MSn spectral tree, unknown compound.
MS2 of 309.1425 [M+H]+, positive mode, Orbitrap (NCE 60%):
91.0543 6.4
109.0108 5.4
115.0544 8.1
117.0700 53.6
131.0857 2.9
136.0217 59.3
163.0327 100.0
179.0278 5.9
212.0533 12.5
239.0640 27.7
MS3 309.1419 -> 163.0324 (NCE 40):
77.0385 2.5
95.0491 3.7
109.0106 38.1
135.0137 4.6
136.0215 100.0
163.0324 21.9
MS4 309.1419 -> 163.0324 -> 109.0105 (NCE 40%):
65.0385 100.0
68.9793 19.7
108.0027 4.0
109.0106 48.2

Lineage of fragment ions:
C19H21N2S+ -(C11H14)-> C8H7N2S+ -(C2H2N2)-> C6H5S+
1. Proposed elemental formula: C19H20N2S
2. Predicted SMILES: CC(C)C1CN2C(=NC1c1ccccc1)Sc1ccccc12
